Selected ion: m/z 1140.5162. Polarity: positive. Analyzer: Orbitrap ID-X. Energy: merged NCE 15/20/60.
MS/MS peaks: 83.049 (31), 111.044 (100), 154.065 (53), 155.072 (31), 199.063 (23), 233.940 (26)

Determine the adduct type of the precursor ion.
[M+H]+
Which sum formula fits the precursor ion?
C20H15I6N2O6+
Proposed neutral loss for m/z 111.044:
C14H8I6N2O4
Composition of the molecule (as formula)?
C20H14I6N2O6
IHD?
12
Assign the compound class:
Benzoic acids and derivatives
Compound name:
Iodipamide
Best-matching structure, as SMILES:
O=C(CCCCC(=O)Nc1c(I)cc(I)c(C(=O)O)c1I)Nc1c(I)cc(I)c(C(=O)O)c1I
